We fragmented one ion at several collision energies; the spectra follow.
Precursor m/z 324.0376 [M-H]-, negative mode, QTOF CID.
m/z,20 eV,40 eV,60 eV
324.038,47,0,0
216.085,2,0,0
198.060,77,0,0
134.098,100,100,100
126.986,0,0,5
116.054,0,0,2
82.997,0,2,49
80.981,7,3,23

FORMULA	C14H15NO4S2
NAME	5-{[2-(propan-2-yl)phenyl]sulfamoyl}thiophene-3-carboxylic acid
SMILES	c1ccc(C(C)C)c(NS(=O)(=O)c2cc(C(=O)O)cs2)c1
